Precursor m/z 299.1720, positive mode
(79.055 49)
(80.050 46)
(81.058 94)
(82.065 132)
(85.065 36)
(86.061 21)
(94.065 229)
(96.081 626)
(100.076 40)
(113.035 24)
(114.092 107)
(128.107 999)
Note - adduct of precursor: [M+H]+
Neutral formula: C13H22N4O4
Note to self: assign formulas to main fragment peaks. 128.107 C7H14NO+, 114.092 C6H12NO+, 96.081 C6H10N+, 94.065 C6H8N+, 82.065 C5H8N+, 81.058 C5H7N+, 80.050 C5H6N+, 79.055 C6H7+
Identify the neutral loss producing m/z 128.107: C6H9N3O3
Structural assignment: COC1CC(CN(C)C(=O)Cn2nc(C)oc2=O)N(C)C1
Which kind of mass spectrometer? Bruker timsTOF Pro 2
Collision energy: 40 eV
Collision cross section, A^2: 161.9
